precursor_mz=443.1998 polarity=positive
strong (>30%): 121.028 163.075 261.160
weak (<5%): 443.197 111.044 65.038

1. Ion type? [M+H]+
2. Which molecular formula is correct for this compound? C22H24F2N6O2
3. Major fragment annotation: 261.160 C15H21N2O2+; 163.075 C10H11O2+; 121.028 C7H5O2+
4. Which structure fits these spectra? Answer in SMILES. O=C(c1ccc(OC(C)C)cc1)N1CCN(Cc2nnnn2-c2ccc(F)c(F)c2)CC1
5. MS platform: Orbitrap ID-X
6. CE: NCE 15/20/60 merged
